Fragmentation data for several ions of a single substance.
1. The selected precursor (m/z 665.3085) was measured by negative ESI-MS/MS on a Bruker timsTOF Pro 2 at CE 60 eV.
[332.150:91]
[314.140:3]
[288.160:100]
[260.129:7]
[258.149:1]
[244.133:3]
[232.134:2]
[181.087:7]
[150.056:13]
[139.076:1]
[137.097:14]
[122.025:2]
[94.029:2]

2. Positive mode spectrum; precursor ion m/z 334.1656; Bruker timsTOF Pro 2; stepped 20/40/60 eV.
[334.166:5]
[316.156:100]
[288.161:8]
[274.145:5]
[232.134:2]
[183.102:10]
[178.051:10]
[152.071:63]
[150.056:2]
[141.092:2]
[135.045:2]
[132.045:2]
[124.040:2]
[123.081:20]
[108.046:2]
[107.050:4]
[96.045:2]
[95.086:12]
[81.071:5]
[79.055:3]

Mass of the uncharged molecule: 333.1579 from 665.3085 as [2M-H]-; 333.1583 from 334.1656 as [M+H]+.
formula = C18H23NO5
fragments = from the [2M-H]- precursor, 332.150 C18H22NO5-; 288.160 C17H22NO3-; 260.129 C15H18NO3-; 150.056 C8H8NO2-; 137.097 C9H13O-
smiles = c1cc(NC(=O)CC2(CC(=O)O)CCCCC2)c2c(c1)OCCO2
